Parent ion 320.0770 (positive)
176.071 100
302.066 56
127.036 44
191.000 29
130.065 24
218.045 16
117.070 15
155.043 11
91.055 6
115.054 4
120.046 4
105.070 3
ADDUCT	[M+H]+
NEUTRAL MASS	319.0690
FORMULA	C13H15F2NO4S
NEUTRAL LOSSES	H2O (water) to 302.066
GROUPS	carboxylic acid; sulfonamide; benzene ring; aryl fluoride
SMILES	C1(NS(=O)(=O)c2ccc(C)c(F)c2F)CCC(C(=O)O)C1
INSTRUMENT	Bruker timsTOF Pro 2
COLLISION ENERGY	stepped 20/40/60 eV
CCS	189.1
